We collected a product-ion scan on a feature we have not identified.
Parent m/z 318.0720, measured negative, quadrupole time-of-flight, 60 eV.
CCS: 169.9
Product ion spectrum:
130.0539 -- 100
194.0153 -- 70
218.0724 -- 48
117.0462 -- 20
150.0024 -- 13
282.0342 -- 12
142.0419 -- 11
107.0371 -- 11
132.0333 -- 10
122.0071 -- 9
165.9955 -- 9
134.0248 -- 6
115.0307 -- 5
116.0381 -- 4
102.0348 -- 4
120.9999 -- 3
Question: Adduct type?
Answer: [M-H]-
Question: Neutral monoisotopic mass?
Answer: 319.0791
Question: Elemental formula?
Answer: C15H14FN3O2S
Question: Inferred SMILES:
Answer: CN(CC1=Nc2ccccc2S(=O)(=O)N1)c1ccccc1F
